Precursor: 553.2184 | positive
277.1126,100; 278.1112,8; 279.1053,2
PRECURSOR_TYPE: [2M+H]+. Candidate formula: C13H16N4OS. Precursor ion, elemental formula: C26H33N8O2S2+. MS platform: Bruker timsTOF Pro 2. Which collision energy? 20 eV. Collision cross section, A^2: 233.2.
